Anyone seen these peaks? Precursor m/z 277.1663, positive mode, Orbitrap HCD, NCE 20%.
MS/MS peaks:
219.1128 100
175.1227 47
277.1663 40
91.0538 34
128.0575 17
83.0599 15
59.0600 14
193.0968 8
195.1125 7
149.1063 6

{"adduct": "[M+NH4]+", "formula": "C14H17N3O2", "smiles": "N#CCC1CNCCN1C(=O)OCc1ccccc1"}
